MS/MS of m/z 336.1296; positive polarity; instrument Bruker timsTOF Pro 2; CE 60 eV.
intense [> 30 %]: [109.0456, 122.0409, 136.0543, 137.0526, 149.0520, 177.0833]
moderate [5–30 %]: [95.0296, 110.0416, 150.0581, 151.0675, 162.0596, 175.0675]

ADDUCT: [M+H]+
PRECURSOR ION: C15H19FN5OS+
DIAGNOSTIC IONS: 109.0456 = fluorobenzyl
FORMULA: C15H18FN5OS
RDBE: 9
GROUPS: methoxy; thioether; benzene ring; imidazole; aryl fluoride
SMILES: CCn1c(CSc2nncn2CCOC)nc2cc(F)ccc21
